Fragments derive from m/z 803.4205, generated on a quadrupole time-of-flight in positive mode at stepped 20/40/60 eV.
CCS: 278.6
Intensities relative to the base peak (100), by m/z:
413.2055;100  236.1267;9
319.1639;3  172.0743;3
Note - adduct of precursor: [2M+Na]+
From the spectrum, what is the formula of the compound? C21H30N2O5
State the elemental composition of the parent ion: C42H60N4NaO10+
Interpreted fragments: 413.2055 C21H30N2NaO5+, 319.1639 C15H24N2NaO4+
Structure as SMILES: CC(C)(C)C(=O)N1CCC(C(=O)NC(C)(COc2ccccc2)C(=O)O)CC1
